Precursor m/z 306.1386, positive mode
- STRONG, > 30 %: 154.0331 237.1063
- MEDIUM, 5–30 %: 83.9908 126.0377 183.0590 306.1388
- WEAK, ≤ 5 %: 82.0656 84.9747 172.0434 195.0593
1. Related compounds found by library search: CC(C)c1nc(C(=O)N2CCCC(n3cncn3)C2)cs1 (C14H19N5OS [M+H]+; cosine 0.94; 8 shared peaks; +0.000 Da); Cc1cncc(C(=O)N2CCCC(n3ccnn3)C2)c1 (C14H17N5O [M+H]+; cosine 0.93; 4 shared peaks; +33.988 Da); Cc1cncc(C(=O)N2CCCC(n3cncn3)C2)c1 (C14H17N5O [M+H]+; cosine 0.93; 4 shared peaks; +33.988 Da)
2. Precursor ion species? [M+H]+
3. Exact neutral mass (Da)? 305.1310
4. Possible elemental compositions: C14H19N5OS (+1.0 ppm), C13H21ClFN3O2 (+2.3 ppm), C9H14F3N9 (-3.6 ppm), C16H17F2N3O (-8.7 ppm); 27 CHNOPSFCl formulas within 10 ppm
5. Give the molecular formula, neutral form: C14H19N5OS
6. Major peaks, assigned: 237.1063 C12H17N2OS+, 183.0590 C8H11N2OS+, 154.0331 C7H8NOS+, 126.0377 C6H8NS+, 83.9908 C3H2NS+
7. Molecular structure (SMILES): N1(C(=O)c2csc(C(C)C)n2)CCC(n2ccnn2)CC1
8. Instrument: Bruker timsTOF Pro 2
9. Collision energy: stepped 20/40/60 eV
10. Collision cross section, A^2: 165.7
